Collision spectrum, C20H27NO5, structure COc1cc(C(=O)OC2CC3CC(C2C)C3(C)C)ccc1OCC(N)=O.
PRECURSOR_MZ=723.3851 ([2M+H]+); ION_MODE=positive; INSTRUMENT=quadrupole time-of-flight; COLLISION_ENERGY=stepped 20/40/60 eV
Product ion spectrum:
30-100% at m/z 362.197.
5-30% at m/z 81.070 137.133 181.049 226.073 317.176.
0-5% at m/z 95.086.
Ion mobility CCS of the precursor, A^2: 278.2
